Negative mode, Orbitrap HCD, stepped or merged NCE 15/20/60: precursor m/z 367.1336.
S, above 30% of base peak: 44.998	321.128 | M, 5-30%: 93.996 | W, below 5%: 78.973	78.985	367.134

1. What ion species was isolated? [M+HCOO]-
2. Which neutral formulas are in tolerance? C14H16F2N6O (+0.1 ppm), C16H22N2O3S (+0.9 ppm), C21H19FO2 (-4.7 ppm); 23 CHNOPSFCl formulas within 5 ppm
3. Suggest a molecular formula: C16H22N2O3S
4. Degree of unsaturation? 7
5. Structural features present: amide; sulfonamide; benzene ring; piperidine
6. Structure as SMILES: CS(=O)(=O)N1CCC(C(=O)NC2(c3ccccc3)CC2)CC1
